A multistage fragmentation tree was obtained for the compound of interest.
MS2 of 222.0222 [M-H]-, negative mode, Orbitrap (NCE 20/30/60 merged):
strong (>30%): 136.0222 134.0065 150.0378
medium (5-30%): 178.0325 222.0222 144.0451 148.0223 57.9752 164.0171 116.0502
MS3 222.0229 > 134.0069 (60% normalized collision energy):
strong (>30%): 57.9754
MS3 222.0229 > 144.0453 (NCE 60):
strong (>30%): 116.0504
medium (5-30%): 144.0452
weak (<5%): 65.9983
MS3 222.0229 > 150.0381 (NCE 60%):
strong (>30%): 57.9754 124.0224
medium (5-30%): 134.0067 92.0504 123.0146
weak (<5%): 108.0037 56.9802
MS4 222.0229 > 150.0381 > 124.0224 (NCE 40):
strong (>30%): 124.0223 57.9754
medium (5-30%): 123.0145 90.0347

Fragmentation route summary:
C10H8NO3S- -(C3H4O3)-> C7H4NS-
C10H8NO3S- -(CH2O2S)-> C9H6NO-
C10H8NO3S- -(C2O3)-> C8H8NS- -(C2H2)-> C6H6NS-
Formula	C10H9NO3S
Smiles	O=C(O)CN1C(=O)CSc2ccccc21
